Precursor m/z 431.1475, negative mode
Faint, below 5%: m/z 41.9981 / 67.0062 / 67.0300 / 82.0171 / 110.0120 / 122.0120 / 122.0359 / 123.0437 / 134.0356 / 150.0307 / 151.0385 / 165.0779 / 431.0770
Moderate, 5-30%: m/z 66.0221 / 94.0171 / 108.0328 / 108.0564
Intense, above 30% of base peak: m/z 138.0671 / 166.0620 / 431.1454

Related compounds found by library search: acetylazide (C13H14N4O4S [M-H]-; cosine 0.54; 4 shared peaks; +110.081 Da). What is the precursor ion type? [M-H]-. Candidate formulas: C22H20N6O4 (+0.4 ppm), C15H25F4N4O4P (-0.4 ppm), C25H24F4S (+3.0 ppm), C14H25Cl2F3N8 (+3.8 ppm), C14H24F4N6O3S (-4.4 ppm); 105 CHNOPSFCl formulas within 5 ppm. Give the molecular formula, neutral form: C22H20N6O4. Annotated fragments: 166.0620 C7H8N3O2-; 138.0671 C6H8N3O-; 94.0171 C4H2N2O-. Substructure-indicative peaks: 41.9981 = cyanate. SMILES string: Cc1cnc(NC(=O)c2cc(Oc3cnc(C(=O)N(C)C)nc3)c3cc(C)oc3c2)cn1. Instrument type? Orbitrap ID-X, MSn scans merged into one pseudo-MS2. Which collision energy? NCE 20/40/45/60 merged.
